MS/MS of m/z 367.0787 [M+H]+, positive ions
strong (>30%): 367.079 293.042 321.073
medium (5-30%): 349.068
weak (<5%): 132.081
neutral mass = 366.0708
formula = C16H18N2O4S2
fragments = 349.068 C16H17N2O3S2+, 321.073 C15H17N2O2S2+, 293.042 C13H13N2O2S2+
smiles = CC(Cc1ccc(NS(=O)(=O)c2cnc(C3CC3)s2)cc1)C(=O)O
instrument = Bruker timsTOF Pro 2
collision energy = 20 eV
ccs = 175.6
